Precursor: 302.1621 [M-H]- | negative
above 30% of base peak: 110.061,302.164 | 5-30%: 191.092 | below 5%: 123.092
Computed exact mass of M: 303.1695. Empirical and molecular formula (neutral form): C15H21N5O2. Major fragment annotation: 191.092 C9H11N4O-; 110.061 C6H8NO-. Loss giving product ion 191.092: C6H9NO. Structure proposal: C1CC(C#N)(C(=O)Nc2ncn(C3CCCCC3)n2)CCO1. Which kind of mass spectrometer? Bruker timsTOF Pro 2. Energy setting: 20 eV. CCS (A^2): 184.3.
